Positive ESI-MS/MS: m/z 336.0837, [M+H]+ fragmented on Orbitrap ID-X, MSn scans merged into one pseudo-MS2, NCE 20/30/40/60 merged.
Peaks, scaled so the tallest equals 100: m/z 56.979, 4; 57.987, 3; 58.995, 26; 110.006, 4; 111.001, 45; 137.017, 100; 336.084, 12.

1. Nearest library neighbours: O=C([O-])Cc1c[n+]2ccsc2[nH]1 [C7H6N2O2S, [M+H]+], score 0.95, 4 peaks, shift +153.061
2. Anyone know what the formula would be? C15H17N3O2S2
3. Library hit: N-({imidazo[2,1-b][1,3]thiazol-6-yl}methyl)-2,4,6-trimethylbenzene-1-sulfonamide
4. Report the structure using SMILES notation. Cc1cc(C)c(S(=O)(=O)NCc2cn3ccsc3n2)c(C)c1
